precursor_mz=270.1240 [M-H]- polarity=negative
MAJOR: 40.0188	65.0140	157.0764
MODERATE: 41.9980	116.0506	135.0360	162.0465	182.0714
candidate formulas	C10H18ClN7 (+0.2 ppm), C12H21ClF3N (-0.7 ppm), C15H17N3O2 (-3.0 ppm), C7H19ClFN7O (-4.0 ppm), C8H22FN5S2 (+4.5 ppm); 8 CHNOPSFCl formulas within 5 ppm
formula	C15H17N3O2
precursor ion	C15H16N3O2-
fragments	182.0714 C11H8N3-, 157.0764 C10H9N2-, 65.0140 C3HN2-, 41.9980 CNO-, 40.0188 C2H2N-
diagnostic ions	41.9980 = cyanate
rdbe	9
smiles	Cc1ccc(-c2cc(C(=O)NC3(CO)CC3)[nH]n2)cc1
instrument	Orbitrap ID-X
collision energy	60% (normalized)
